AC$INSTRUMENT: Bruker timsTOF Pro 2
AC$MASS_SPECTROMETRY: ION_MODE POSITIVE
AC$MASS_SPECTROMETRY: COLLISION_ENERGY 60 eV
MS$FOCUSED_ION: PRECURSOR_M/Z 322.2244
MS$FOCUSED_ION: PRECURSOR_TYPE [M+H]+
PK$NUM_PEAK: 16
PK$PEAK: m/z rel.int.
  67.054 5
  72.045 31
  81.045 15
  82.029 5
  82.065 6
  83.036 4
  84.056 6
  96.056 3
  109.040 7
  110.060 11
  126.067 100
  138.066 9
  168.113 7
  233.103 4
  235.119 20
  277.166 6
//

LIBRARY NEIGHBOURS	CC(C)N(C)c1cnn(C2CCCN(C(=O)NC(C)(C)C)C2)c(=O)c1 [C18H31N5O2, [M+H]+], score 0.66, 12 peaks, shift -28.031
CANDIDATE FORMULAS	C16H27N5O2 (+2.0 ppm), C16H35NOS2 (+3.5 ppm), C14H26F3N5 (+9.6 ppm); 10 CHNOPSFCl formulas within 10 ppm
FORMULA	C16H27N5O2
FRAGMENTS	235.119 C11H15N4O2+, 126.067 C5H8N3O+, 110.060 C6H8NO+, 81.045 C4H5N2+, 72.045 C3H6NO+
SMILES	CC(C)N(C)c1cnn(C2CCCN(C(=O)N(C)C)C2)c(=O)c1
NAME	N,N-dimethyl-3-{4-[methyl(propan-2-yl)amino]-6-oxo-1,6-dihydropyridazin-1-yl}piperidine-1-carboxamide
